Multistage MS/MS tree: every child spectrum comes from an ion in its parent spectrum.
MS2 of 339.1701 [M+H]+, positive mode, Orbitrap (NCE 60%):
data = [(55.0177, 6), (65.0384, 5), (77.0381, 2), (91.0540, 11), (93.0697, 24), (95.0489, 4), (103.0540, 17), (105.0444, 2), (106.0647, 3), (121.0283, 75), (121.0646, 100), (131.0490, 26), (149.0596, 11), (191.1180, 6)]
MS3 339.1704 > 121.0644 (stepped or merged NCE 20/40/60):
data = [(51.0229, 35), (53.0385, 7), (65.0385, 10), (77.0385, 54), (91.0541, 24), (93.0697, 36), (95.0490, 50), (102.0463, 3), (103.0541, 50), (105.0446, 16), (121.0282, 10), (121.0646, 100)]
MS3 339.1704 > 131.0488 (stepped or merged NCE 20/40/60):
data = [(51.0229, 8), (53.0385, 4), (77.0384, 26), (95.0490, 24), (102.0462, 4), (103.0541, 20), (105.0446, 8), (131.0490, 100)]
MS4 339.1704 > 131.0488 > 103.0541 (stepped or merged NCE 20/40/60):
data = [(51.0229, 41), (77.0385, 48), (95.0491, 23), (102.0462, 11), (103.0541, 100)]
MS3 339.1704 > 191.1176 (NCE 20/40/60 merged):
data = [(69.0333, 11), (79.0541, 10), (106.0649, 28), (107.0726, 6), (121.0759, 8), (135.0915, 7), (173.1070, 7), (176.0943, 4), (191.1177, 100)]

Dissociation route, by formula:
C20H23N2O3+ -(C12H14N2O2)-> C8H9O+
C20H23N2O3+ -(C11H16N2O2)-> C9H7O+ -(CO)-> C8H7+
C20H23N2O3+ -(C9H8O2)-> C11H15N2O+
{"formula": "C20H22N2O3", "smiles": "CCOc1ccccc1C(=O)Nc1ccc(C)c(N2CCCC2=O)c1"}
